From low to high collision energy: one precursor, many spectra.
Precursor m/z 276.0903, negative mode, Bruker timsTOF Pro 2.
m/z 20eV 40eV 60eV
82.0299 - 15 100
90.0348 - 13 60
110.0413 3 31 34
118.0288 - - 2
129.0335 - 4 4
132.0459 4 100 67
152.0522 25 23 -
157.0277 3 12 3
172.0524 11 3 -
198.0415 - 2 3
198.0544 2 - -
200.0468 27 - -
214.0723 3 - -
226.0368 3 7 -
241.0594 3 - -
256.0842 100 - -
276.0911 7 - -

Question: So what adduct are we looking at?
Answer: [M-H]-
Question: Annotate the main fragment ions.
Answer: 256.0842 C12H10N5O2-, 152.0522 C8H7FNO-, 132.0459 C8H6NO-, 110.0413 C6H5FN-, 90.0348 C6H4N-
Question: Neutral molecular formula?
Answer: C12H12FN5O2
Question: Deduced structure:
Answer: N(C(=O)c1cc(NC(C)=O)ccc1F)c1ncnn1C
